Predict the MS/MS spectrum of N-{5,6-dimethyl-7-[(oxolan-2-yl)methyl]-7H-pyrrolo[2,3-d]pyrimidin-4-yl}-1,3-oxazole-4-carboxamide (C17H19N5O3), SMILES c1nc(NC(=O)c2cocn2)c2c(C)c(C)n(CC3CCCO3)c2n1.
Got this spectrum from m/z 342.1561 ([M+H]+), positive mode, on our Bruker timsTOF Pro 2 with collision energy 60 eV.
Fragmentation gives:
<peak_mz>146.072 189.078 96.008 163.098 175.099 230.104 119.061 161.083 162.090 160.086 273.135 148.087 134.072 164.083 133.077</peak_mz>
<i>100 62 48 20 19 16 15 11 10 10 9 8 7 7 7</i>
<ann>"C8H8N3+" "C9H9N4O+" "C4H2NO2+" "C8H11N4+" "C9H11N4+" "C11H12N5O+" "" "C8H9N4+" "" "C9H10N3+" "C14H17N4O2+" "C8H10N3+" "" "" ""</ann>
CCS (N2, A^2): 178.8
